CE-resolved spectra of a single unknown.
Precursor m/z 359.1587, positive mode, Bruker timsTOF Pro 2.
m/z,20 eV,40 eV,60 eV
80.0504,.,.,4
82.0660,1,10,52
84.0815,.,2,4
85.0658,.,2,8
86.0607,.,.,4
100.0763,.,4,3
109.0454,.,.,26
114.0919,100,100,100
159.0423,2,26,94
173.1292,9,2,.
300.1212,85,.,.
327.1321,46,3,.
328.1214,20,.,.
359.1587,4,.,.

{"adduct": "[M+H]+", "fragments": "327.1321 C16H18F3N2O2+; 300.1212 C15H17F3NO2+; 159.0423 C8H6F3+; 114.0919 C6H12NO+; 82.0660 C5H8N+", "formula": "C17H21F3N2O3", "smiles": "CNC(=O)C1(COC)CCCN1C(=O)Cc1ccccc1C(F)(F)F", "name": "2-(methoxymethyl)-N-methyl-1-{2-[2-(trifluoromethyl)phenyl]acetyl}pyrrolidine-2-carboxamide"}
